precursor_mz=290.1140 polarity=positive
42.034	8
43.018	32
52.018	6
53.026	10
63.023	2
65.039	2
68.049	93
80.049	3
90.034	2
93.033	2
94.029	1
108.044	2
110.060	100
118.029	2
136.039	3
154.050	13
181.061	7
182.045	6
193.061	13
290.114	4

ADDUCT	[M+H]+
FORMULA	C14H15N3O4
PRECURSOR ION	C14H16N3O4+
FRAGMENTS	110.060 C6H8NO+, 68.049 C4H6N+, 43.018 C2H3O+
SMILES	Cc1nc(C(=O)NCc2c(C)noc2C)ccc1C(=O)O
INSTRUMENT	Orbitrap ID-X, MSn scans merged into one pseudo-MS2
COLLISION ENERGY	stepped or merged NCE 15/20/40/60
